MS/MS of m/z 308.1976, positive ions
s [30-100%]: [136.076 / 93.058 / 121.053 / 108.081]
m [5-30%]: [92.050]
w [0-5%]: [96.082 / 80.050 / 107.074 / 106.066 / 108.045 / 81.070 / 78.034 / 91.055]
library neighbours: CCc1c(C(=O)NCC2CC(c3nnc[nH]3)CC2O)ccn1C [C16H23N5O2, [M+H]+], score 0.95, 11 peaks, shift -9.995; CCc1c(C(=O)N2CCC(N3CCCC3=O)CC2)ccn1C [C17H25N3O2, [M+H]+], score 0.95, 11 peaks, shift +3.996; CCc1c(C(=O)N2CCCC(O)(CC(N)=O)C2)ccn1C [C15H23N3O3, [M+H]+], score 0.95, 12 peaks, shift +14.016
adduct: [M+H]+
neutral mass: 307.1896
candidate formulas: C13H26FN3O4 (-1.3 ppm), C16H25N3O3 (+2.4 ppm), C14H30NO4P (-3.0 ppm), C16H28ClF2N (+8.1 ppm), C13H29N3O3S (-8.6 ppm); 14 CHNOPSFCl formulas within 10 ppm
formula: C16H25N3O3
groups: amide, alcohol, piperidine
smiles: CCc1c(C(=O)N2CCCC(O)(CC(=O)NC)C2)ccn1C
instrument: Bruker timsTOF Pro 2
collision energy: 60 eV
ccs: 171.9
